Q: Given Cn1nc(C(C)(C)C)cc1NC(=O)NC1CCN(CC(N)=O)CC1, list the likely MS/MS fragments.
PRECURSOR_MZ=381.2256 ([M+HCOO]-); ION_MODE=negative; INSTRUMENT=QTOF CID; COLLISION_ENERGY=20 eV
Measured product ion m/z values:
faint (≤ 5 %): [152.117]
moderate (5–30 %): [152.121 [C8H14N3-]]
intense (> 30 %): [182.094 [C8H12N3O2-],335.221 [C16H27N6O2-]]
